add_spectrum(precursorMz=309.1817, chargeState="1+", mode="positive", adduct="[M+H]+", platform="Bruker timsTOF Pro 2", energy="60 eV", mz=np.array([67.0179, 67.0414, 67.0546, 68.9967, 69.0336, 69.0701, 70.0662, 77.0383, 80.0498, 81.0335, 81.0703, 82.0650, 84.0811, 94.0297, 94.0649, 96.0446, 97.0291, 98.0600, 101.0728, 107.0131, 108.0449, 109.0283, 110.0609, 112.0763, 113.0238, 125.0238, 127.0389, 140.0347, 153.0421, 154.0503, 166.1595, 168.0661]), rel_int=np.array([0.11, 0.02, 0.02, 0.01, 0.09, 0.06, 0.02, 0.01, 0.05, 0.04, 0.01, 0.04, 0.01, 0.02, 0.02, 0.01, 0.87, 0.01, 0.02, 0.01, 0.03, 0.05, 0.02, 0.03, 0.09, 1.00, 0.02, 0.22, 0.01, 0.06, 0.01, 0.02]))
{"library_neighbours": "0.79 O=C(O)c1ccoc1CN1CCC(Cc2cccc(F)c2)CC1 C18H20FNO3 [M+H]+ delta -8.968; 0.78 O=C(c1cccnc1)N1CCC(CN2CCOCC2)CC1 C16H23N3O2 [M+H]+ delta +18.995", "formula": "C16H24N2O4", "precursor_ion": "C16H25N2O4+", "fragments": "154.0503 C7H8NO3+, 140.0347 C6H6NO3+, 125.0238 C6H5O3+, 113.0238 C5H5O3+, 97.0291 C5H5O2+, 69.0701 C5H9+, 69.0336 C4H5O+, 67.0179 C4H3O+", "groups": "amide; tertiary amine", "smiles": "NC(=O)CN(CCC1CCCCC1)Cc1cc(=O)c(O)co1"}
